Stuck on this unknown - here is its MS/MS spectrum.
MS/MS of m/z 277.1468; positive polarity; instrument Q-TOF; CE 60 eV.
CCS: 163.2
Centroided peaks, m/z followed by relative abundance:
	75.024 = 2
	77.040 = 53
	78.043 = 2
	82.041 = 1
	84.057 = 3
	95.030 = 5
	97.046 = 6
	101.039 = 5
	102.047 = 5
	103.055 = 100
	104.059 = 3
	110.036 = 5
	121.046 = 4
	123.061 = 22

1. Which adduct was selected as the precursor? [M+H]+
2. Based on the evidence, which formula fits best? C14H17FN4O
3. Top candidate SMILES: CCN(C(=O)Nc1cn[nH]c1)C(C)c1ccc(F)cc1
